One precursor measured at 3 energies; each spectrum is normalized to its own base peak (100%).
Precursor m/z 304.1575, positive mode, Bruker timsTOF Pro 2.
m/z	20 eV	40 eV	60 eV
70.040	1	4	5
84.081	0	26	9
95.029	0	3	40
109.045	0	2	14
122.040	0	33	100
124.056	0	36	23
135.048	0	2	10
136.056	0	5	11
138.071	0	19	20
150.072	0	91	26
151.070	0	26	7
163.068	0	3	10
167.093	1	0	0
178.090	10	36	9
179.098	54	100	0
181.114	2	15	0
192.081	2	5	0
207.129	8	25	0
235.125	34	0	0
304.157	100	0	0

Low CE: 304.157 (C15H19FN5O+) most intense. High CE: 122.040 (C7H5FN+) most intense.
Ionization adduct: [M+H]+
Peak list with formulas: 235.125 C13H16FN2O+; 207.129 C12H16FN2+; 181.114 C10H14FN2+; 179.098 C10H12FN2+; 178.090 C10H11FN2+; 150.072 C9H9FN+; 138.071 C8H9FN+; 136.056 C8H7FN+
From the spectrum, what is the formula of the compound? C15H18FN5O
Structure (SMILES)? c1ncnn1C(C)C(=O)N1CCN(c2ccc(F)cc2)CC1
Give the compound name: 1-[4-(4-fluorophenyl)piperazin-1-yl]-2-(1H-1,2,4-triazol-1-yl)propan-1-one
